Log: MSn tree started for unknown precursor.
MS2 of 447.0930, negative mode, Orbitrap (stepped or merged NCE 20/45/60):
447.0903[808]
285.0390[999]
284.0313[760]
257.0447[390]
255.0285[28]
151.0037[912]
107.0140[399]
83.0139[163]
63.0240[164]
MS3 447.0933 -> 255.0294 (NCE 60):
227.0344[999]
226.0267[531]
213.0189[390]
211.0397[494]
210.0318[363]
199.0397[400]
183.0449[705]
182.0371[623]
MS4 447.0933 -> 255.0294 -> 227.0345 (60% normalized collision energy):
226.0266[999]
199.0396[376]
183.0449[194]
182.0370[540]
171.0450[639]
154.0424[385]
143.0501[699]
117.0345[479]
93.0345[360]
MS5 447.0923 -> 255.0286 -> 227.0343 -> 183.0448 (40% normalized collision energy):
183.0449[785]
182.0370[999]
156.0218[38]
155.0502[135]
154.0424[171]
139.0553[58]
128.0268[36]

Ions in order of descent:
C21H19O11- -(C7H12O6)-> C14H7O5- -(CO)-> C13H7O4- -(CO2)-> C12H7O2-
Q: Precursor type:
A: [M-H]-
Q: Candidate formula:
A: C21H20O11
Q: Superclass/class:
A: Flavonoids / Flavonoid glycosides
Q: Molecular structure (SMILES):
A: O=c1c(OC2OC(CO)C(O)C(O)C2O)c(-c2ccc(O)cc2)oc2cc(O)cc(O)c12
Q: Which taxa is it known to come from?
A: Camellia sinensis, Phaseolus vulgaris, Ginkgo biloba, Humulus lupulus and 533 more
